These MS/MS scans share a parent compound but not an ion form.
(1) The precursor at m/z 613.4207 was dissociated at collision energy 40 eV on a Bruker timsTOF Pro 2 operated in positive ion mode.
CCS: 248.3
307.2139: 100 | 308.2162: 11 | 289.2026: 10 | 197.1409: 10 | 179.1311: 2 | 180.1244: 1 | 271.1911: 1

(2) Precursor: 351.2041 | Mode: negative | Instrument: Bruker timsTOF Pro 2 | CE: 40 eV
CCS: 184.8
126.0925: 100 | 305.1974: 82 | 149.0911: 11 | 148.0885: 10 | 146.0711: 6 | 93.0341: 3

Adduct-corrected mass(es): 306.2067 from 613.4207 as [2M+H]+; 306.2059 from 351.2041 as [M+HCOO]-.
Give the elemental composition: C16H26N4O2. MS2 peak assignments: from the [2M+H]+ precursor, 307.2139 C16H27N4O2+, 289.2026 C16H25N4O+, 197.1409 C9H17N4O+. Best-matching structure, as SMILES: Cn1cnnc1C1CC(O)C(CNC(=O)C2CCCCC2)C1. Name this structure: N-{[(1R,2R,4S)-2-hydroxy-4-(4-methyl-4H-1,2,4-triazol-3-yl)cyclopentyl]methyl}cyclohexanecarboxamide.
